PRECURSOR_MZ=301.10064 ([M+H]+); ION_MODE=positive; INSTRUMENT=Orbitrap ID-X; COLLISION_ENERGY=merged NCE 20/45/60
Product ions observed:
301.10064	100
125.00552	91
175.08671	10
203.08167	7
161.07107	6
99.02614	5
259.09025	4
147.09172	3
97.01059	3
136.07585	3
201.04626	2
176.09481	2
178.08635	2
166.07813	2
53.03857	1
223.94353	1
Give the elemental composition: C16H16N2O2S
Assigned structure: Cc1ccsc1C(=O)Nc1ccc2c(c1)CCC(=O)N2C
